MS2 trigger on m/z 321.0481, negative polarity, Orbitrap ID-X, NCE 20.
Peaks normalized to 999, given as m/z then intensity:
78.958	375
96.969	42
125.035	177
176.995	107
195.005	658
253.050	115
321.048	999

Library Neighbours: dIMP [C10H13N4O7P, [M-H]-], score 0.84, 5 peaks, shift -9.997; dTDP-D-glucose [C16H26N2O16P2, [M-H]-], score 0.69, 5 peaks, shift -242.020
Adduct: [M-H]-
Candidate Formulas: C10H18ClF3N2S2 (+0.5 ppm), C11H18Cl2F2O4 (+1.1 ppm), C11H13F6O2P (-1.1 ppm), C10H15N2O8P (-3.8 ppm); 49 CHNOPSFCl formulas within 5 ppm
Formula: C10H15N2O8P
Diagnostic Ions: 96.969 = dihydrogen phosphate, 78.958 = metaphosphate
Class: Nucleosides, nucleotides, and analogues > Pyrimidine nucleotides
Np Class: Carbohydrates; Nucleosides; Pyrimidine nucleos(t)ides
Groups: alcohol, phosphate, pyrimidine
Name: 5'-Thymidylic acid
Smiles: Cc1cn(C2CC(O)C(COP(=O)(O)O)O2)c(=O)[nH]c1=O
